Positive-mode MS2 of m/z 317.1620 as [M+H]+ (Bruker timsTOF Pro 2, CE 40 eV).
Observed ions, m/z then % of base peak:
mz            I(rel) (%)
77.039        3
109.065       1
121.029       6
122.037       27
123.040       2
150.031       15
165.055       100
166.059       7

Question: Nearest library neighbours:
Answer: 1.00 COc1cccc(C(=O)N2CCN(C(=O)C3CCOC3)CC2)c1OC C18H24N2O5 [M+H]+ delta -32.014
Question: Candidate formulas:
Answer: C15H25ClN2O3 (-2.0 ppm), C16H20N4O3 (+3.7 ppm), C8H25ClN8OS (-4.2 ppm), C12H26ClFN2O4 (-5.7 ppm); 35 CHNOPSFCl formulas within 10 ppm
Question: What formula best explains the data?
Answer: C16H20N4O3
Question: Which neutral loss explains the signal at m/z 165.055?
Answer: C7H12N4
Question: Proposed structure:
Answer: COc1cccc(C(=O)N2CCCCC2c2nc[nH]n2)c1OC
